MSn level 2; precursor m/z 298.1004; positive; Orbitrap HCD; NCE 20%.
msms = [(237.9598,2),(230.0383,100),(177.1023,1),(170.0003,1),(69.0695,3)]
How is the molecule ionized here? [M+H]+
neutral_monoisotopic_mass: 297.0936
Deduce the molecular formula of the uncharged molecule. C16H15N3OS
Can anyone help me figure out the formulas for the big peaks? 230.0383 C11H8N3OS+
Give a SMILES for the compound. CC(C)=CCn1cnc2c(-c3ccccc3)nsc2c1=O
